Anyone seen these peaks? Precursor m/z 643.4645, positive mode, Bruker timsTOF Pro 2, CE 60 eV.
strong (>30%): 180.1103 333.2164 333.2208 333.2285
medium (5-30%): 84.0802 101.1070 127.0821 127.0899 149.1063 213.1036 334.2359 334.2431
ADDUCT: [2M+Na]+
FORMULA: C16H30N4O2
PRECURSOR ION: C32H60N8NaO4+
SMILES: O=C(NC)NC1CCN(C(=O)NC2CCCCCCC2)CC1
